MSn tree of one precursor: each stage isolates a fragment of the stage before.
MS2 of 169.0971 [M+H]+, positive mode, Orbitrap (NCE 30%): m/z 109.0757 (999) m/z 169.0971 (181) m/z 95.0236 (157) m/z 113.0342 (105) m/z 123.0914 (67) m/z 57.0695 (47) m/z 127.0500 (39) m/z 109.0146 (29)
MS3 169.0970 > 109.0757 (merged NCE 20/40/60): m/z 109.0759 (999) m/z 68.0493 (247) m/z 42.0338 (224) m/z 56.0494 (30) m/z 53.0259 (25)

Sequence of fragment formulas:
C8H13N2O2+ -(C2H4O2)-> C6H9N2+
Formula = C8H12N2O2
Smiles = CC(C)(C)c1[nH]ncc1C(=O)O
